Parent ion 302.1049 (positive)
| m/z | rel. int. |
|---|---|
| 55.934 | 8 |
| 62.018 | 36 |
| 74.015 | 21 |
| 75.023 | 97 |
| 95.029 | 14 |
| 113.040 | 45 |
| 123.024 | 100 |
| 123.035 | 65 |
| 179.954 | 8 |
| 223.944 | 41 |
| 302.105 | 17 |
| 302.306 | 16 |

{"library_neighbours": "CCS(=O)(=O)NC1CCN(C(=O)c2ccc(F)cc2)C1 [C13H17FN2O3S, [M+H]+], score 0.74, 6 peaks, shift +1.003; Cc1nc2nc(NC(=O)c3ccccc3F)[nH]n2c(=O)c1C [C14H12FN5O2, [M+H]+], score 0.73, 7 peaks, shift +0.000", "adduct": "[M+H]+", "formula": "C14H12FN5O2", "fragments": "123.024 C7H4FO+, 95.029 C6H4F+, 75.023 C6H3+", "groups": "amide, benzene ring, pyrazole, aryl fluoride", "smiles": "Cc1cc(-c2nnc(NC(=O)c3ccc(F)cc3)o2)n(C)n1", "instrument": "Orbitrap ID-X, MSn scans merged into one pseudo-MS2", "collision_energy": "stepped or merged NCE 20/30/40/60"}
